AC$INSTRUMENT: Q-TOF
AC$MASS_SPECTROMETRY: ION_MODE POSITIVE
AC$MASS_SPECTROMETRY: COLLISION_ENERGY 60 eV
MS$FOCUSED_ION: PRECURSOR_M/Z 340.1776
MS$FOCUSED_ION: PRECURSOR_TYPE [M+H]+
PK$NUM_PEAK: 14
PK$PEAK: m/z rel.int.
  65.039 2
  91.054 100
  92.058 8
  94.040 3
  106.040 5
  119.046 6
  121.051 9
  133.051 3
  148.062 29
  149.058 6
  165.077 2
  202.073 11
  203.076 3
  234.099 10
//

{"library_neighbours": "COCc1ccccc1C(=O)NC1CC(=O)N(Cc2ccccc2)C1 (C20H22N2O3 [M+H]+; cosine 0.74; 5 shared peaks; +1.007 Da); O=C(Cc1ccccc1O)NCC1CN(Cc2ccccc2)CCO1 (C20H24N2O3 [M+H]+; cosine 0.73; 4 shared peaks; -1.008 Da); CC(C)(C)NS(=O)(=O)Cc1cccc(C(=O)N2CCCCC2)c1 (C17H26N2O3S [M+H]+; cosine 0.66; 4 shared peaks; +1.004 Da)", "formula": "C18H21N5O2", "precursor_ion": "C18H22N5O2+", "smiles": "CCC(Cc1ccccc1)c1nc(-c2cnc(COC)nc2N)no1"}
